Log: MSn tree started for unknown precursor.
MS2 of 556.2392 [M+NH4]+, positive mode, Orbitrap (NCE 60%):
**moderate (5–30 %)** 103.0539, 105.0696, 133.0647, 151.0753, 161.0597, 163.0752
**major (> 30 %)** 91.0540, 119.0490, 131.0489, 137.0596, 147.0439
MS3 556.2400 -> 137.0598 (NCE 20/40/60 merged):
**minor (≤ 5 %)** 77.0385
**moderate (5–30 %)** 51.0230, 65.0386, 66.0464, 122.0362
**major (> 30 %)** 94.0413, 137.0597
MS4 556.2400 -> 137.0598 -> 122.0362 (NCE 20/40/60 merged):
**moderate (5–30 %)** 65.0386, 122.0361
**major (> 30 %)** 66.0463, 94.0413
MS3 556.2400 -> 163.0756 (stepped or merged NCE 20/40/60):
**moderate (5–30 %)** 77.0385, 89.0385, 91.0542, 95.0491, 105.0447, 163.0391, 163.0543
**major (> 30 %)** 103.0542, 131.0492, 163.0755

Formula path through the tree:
C26H38NO12+ -(C18H29NO10)-> C8H9O2+ -(CH3)-> C7H6O2+
C26H38NO12+ -(C16H27NO10)-> C10H11O2+
1. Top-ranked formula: C26H34O12
2. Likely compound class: Organic oxygen compounds > Organooxygen compounds > Carbohydrates and carbohydrate conjugates
3. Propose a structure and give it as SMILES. C(CO)(Oc1ccc(C=CCO)cc1OC)C(OC1OC(CO)C(O)C(O)C1O)c1ccc(OC)c(O)c1
